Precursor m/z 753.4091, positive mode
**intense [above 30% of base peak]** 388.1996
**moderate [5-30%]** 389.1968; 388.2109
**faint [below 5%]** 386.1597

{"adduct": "[2M+Na]+", "neutral_mass": "365.2103", "formula": "C22H27N3O2", "fragments": "388.1996 C22H27N3NaO2+", "instrument": "Bruker timsTOF Pro 2", "collision_energy": "20 eV", "ccs": "270.2"}
